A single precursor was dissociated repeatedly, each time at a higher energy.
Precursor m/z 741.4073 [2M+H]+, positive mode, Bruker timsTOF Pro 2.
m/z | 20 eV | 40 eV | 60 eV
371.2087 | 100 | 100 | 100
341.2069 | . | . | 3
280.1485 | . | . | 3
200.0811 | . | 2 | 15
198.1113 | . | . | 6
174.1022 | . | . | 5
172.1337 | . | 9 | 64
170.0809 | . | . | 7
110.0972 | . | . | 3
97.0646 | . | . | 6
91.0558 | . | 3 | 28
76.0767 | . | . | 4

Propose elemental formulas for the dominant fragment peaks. 371.2087 C20H27N4O3+; 172.1337 C9H18NO2+; 91.0558 C7H7+. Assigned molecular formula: C20H26N4O3. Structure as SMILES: CC1CN(C(=O)Nc2cnn(Cc3ccccc3)c2)CC2(CCOCC2)O1.
